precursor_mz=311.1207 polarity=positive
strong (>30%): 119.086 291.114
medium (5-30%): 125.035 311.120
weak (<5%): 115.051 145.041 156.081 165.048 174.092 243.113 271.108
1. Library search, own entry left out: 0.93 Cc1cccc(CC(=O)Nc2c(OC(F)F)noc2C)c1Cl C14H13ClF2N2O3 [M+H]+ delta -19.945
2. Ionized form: [M+H]+
3. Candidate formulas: C15H16F2N2O3 (+1.7 ppm), C11H23N2O4PS (+5.8 ppm), C13H13F3N6 (-6.3 ppm), C13H16ClFN6 (+8.1 ppm); 45 CHNOPSFCl formulas within 10 ppm
4. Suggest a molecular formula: C15H16F2N2O3
5. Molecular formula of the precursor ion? C15H17F2N2O3+
6. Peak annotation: 291.114 C15H16FN2O3+; 145.041 C5H6FN2O2+; 119.086 C9H11+
7. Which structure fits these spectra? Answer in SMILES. Cc1ccc(C)c(CC(=O)Nc2c(OC(F)F)noc2C)c1
8. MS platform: Bruker timsTOF Pro 2
9. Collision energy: 20 eV
10. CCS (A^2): 166.5
